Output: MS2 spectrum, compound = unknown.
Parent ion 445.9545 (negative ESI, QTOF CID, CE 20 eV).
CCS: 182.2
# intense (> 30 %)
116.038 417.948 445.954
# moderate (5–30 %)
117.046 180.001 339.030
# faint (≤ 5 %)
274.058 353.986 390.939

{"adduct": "[M-H]-", "formula": "C14H9BrF3N5O2S", "smiles": "O=S(=O)(Nc1ccc(Br)c(C(F)(F)F)c1)c1cccc(-n2cnnn2)c1"}
